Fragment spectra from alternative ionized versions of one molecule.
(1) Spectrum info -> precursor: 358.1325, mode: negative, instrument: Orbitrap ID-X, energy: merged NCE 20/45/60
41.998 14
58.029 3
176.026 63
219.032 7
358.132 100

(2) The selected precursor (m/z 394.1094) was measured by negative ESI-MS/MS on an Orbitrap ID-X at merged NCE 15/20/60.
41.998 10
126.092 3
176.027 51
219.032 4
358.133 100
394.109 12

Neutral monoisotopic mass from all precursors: 359.1398 from 358.1325 as [M-H]-; 359.1400 from 394.1094 as [M+Cl]-.
1. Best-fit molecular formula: C19H22ClN3O2
2. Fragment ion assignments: from the [M+Cl]- precursor, 358.133 C19H21ClN3O2-; 219.032 C11H8ClN2O-; 176.027 C10H7ClN-; 41.998 CNO-
3. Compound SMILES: c1(C(=O)NC2CCC(NC(C)=O)CC2)cc(-c2ccc(Cl)cc2)c[nH]1
